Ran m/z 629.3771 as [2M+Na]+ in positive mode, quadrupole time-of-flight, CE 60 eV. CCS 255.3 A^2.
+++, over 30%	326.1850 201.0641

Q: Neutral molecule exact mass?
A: 303.1947
Q: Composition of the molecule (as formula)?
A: C17H25N3O2
Q: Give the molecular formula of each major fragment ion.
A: 326.1850 C17H25N3NaO2+; 201.0641 C9H10N2NaO2+
Q: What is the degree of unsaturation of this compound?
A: 7
Q: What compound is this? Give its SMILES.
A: Cc1ccc(CNC(=O)N2CC3CCCC(C3)C2)c(=O)n1C
